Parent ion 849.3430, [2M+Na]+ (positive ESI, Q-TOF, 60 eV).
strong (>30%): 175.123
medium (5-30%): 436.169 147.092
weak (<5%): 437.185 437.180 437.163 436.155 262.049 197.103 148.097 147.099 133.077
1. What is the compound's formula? C22H27N3O3S
2. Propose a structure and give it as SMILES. CC(=O)N1CCCc2cc(S(=O)(=O)N3c4ccccc4N(C)CCC3C)ccc21
